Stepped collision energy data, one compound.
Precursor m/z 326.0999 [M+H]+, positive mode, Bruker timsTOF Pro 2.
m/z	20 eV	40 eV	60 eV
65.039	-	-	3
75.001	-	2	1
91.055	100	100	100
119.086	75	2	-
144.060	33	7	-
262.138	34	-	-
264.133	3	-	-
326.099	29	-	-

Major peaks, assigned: 144.060 C5H10N3S+; 119.086 C9H11+; 91.055 C7H7+. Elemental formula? C14H19N3O2S2. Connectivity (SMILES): CC(C)c1nnc(NS(=O)(=O)CC(C)c2ccccc2)s1. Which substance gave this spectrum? 2-phenyl-N-[5-(propan-2-yl)-1,3,4-thiadiazol-2-yl]propane-1-sulfonamide.
